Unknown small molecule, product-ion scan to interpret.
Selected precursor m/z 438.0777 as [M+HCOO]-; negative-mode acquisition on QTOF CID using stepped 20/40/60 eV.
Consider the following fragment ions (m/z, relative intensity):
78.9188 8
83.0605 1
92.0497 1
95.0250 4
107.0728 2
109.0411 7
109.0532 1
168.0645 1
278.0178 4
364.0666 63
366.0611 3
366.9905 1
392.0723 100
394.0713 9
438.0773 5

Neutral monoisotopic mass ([M+HCOO]-): 438.0777 - 44.9982 = 393.0795 Da
Allowing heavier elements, C16H20BrN5O2 fits at -1.4 ppm (RDBE 9).
Sub-formulas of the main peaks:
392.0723 C16H19BrN5O2-, loss of formic acid from the adduct (CH2O2)
109.0411 C5H5N2O-, loss of C12H16BrN3O3
95.0250 C4H3N2O-, loss of C13H18BrN3O3
78.9188 Br-, loss of C17H21N5O4; bromide
We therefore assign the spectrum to NCCn1cc(C(=O)NC2(c3ccc(Br)cc3)CCOCC2)nn1, a compound of formula C16H20BrN5O2.
